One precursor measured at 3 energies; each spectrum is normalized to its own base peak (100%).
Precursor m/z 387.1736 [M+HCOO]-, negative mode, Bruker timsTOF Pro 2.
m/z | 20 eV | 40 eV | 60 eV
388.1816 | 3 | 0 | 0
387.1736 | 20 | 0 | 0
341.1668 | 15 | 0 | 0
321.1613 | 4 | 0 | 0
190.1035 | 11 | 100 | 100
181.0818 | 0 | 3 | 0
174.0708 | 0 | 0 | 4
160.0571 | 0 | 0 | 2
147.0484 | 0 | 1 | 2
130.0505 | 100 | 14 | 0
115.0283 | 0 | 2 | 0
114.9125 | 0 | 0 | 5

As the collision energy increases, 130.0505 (C5H8NO3-) gives way to 190.1035 (C12H13FN-) as the dominant ion.
fragments	341.1668 C17H23F2N2O3-, 190.1035 C12H13FN-, 130.0505 C5H8NO3-
formula	C17H24F2N2O3
smiles	C1CCC(CNC(=O)NCC(O)COC)(c2ccc(F)cc2F)C1
